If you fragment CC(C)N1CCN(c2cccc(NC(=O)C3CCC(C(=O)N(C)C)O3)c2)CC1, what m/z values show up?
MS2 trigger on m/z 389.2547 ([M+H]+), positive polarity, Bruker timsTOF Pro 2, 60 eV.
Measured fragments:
> 72.046[23] "C3H6NO+"
> 98.061[4] "C5H8NO+"
> 114.092[100] "C6H12NO+"
> 135.092[5] "C8H11N2+"
> 142.087[31] "C7H12NO2+"
> 147.092[4] "C9H11N2+"
> 161.072[6] "C9H9N2O+"
> 173.071[4] "C10H9N2O+"
> 174.080[4] "C10H10N2O+"
> 175.087[16] "C10H11N2O+"
> 185.108[4] "C12H13N2+"
> 187.087[22] "C11H11N2O+"
> 203.119[33] "C12H15N2O+"
> 213.103[4] "C13H13N2O+"
> 217.124[5]
> 231.114[33] "C13H15N2O2+"
> 244.145[4] "C14H18N3O+"
> 246.160[6] "C14H20N3O+"
> 259.109[12] "C14H15N2O3+"
> 304.166[27] "C16H22N3O3+"
Collision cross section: 196.9
